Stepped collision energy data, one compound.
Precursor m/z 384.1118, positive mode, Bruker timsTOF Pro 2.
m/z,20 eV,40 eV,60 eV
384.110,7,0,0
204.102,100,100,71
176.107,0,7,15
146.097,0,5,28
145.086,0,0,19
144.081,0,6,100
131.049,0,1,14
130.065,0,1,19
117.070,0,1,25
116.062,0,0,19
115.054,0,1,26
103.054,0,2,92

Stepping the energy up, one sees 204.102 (C12H14NO2+) lose its lead to 144.081 (C10H10N+).
ADDUCT	[M+H]+
FRAGMENTS	204.102 C12H14NO2+; 176.107 C11H14NO+; 146.097 C10H12N+; 144.081 C10H10N+; 131.049 C9H7O+; 130.065 C9H8N+; 117.070 C9H9+; 116.062 C9H8+
FORMULA	C20H18ClN3O3
SMILES	COC(=O)C1CN(Cc2nnc(-c3ccc(Cl)cc3)o2)Cc2ccccc21
